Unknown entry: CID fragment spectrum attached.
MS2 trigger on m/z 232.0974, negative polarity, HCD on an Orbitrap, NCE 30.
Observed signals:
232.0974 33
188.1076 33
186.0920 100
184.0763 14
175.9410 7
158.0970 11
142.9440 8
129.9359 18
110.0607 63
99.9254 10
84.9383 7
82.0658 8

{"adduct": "[M-H]-", "neutral_mass": "233.1052", "precursor_ion": "C13H14NO3-", "fragments": "188.1076 C12H14NO-, 186.0920 C12H12NO-, 184.0763 C12H10NO-, 158.0970 C11H12N-, 110.0607 C6H8NO-, 82.0658 C5H8N-", "neutral_losses": "CO2 (carbon dioxide) to 188.1076; CH2O2 (formic acid (or H2O + CO)) to 186.0920", "formula": "C13H15NO3", "rdbe": "7", "groups": "carboxylic acid; amide; benzene ring; piperidine", "smiles": "O=C(O)C1CCCCN1C(=O)c1ccccc1"}
